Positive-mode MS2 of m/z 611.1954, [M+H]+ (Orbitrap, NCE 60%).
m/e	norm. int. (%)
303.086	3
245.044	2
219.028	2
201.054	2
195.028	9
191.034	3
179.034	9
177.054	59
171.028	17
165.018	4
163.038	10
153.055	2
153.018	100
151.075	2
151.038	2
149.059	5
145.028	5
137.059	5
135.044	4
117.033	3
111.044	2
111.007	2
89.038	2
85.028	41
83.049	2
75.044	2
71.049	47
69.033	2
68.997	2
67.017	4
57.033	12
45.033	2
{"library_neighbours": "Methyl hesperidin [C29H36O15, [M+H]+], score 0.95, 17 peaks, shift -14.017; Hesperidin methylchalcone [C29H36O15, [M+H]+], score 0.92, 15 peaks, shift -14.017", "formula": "C28H34O15", "fragments": "177.054 C10H9O3+; 171.028 C7H7O5+; 153.018 C7H5O4+; 85.028 C4H5O2+; 71.049 C4H7O+", "rdbe": "12", "smiles": "COc1ccc(C2CC(=O)c3c(O)cc(OC4OC(COC5OC(C)C(O)C(O)C5O)C(O)C(O)C4O)cc3O2)cc1O", "name": "hesperidin", "reported_from": "Citrus reticulata, Citrus deliciosa, Citrus unshiu, Citrus maxima, among others"}
